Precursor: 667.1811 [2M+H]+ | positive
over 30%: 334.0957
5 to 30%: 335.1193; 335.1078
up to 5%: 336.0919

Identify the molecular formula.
C16H16ClN3O3
Molecular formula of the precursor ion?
C32H33Cl2N6O6+
Total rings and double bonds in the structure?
10
Instrument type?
Bruker timsTOF Pro 2
Energy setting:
20 eV
CCS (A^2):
249.0
